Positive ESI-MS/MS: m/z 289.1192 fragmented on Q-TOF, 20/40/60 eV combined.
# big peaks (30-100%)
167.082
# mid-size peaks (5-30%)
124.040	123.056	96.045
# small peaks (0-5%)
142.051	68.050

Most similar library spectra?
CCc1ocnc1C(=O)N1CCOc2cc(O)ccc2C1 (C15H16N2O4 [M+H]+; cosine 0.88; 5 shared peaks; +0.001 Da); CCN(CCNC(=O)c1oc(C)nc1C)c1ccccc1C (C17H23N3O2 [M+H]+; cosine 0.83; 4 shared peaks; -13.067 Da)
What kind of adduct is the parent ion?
[M+H]+
Calc. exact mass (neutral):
288.1110
What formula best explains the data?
C15H16N2O4
Major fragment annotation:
167.082 C8H11N2O2+, 124.040 C6H6NO2+, 123.056 C6H7N2O+
Functional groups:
amide, phenol, benzene ring
Annotated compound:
4-(2-ethyl-1,3-oxazole-4-carbonyl)-2,3,4,5-tetrahydro-1,4-benzoxazepin-8-ol
Annotated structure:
CCc1nc(C(=O)N2CCOc3cc(O)ccc3C2)co1
